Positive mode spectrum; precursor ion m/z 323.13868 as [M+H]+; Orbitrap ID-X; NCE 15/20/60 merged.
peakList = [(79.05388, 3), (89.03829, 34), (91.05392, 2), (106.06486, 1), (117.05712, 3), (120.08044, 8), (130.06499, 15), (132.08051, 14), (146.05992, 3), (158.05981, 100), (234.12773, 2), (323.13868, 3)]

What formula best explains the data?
C19H18N2O3
So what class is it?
Carboxylic acids and derivatives
What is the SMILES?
Cn1c(C(=O)NC(Cc2ccccc2)C(=O)O)cc2ccccc21
Annotated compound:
EiM08-36801
